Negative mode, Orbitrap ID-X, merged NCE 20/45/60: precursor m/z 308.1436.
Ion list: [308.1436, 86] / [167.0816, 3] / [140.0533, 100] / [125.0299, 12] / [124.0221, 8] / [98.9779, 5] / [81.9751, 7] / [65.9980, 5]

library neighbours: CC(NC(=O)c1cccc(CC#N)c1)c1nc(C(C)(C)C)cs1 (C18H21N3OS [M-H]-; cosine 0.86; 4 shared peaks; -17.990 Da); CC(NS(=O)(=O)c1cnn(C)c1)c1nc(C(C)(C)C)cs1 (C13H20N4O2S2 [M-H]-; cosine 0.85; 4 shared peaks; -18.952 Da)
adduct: [M-H]-
candidate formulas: C14H25ClFNO3 (+0.6 ppm), C15H23N3O2S (-0.7 ppm), C13H17F2N7 (-1.5 ppm), C15H20F5N (-2.3 ppm), C8H20FN9OS (+4.3 ppm); 13 CHNOPSFCl formulas within 5 ppm
formula: C15H23N3O2S
precursor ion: C15H22N3O2S-
fragments: 140.0533 C7H10NS-, 125.0299 C6H7NS-, 124.0221 C6H6NS-, 81.9751 C3NS-, 65.9980 C3NO-
rdbe: 6
smiles: CC(NC(=O)C1CCCC(=O)N1)c1nc(C(C)(C)C)cs1
